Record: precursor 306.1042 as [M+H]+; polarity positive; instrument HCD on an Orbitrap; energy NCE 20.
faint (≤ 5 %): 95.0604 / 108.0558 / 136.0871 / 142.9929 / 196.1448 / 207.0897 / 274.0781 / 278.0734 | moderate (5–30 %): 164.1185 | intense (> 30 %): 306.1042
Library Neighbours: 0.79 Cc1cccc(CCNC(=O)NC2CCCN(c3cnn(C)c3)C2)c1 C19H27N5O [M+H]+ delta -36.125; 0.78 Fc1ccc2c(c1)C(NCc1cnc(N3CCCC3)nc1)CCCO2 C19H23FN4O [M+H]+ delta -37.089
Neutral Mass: 305.0963
Candidate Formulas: C12H17ClF5N (-0.1 ppm), C9H15N5O7 (-0.7 ppm), C8H21FN3O4PS (-1.7 ppm), C11H20N3O3PS (+2.0 ppm); 23 CHNOPSFCl formulas within 5 ppm
Formula: C11H20N3O3PS
Fragments: 278.0734 C9H17N3O3PS+, 164.1185 C9H14N3+
Groups: pyrimidine
Smiles: COP(=S)(OC)Oc1cc(C)nc(N(CC)CC)n1
Name: Pirimiphos-methyl
